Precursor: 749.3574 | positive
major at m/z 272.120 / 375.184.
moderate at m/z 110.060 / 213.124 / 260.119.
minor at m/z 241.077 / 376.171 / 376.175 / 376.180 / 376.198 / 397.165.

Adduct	[2M+H]+
Formula	C19H23FN4O3
Rdbe	10
Smiles	COC(C)C(=O)NCC1CC(=O)N(C)C1c1cnn(-c2ccc(F)cc2)c1
Instrument	Bruker timsTOF Pro 2
Collision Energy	40 eV
Ccs	293.2
